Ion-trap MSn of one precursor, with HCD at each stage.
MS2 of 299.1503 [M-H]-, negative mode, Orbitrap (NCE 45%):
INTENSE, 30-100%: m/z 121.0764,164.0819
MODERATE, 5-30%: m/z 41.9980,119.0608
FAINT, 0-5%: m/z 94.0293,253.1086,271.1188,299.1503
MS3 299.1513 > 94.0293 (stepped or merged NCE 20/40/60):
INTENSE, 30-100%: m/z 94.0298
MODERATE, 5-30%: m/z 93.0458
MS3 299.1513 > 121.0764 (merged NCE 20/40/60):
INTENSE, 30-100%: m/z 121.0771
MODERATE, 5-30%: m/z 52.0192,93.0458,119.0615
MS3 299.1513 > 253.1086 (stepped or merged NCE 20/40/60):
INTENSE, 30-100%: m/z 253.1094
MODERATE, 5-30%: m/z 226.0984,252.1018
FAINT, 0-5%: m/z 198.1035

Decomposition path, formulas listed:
C16H19N4O2- -(C11H15N3O)-> C5H4NO-
C16H19N4O2- -(C9H10N2O2)-> C7H9N2-
C16H19N4O2- -(C2H6O)-> C14H13N4O-
{"formula": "C16H20N4O2", "smiles": "CCOc1ncccc1CNC(=O)c1n[nH]c2c1CCCC2", "name": "N-[(2-ETHOXYPYRIDIN-3-YL)METHYL]-4,5,6,7-TETRAHYDRO-1H-INDAZOLE-3-CARBOXAMIDE"}
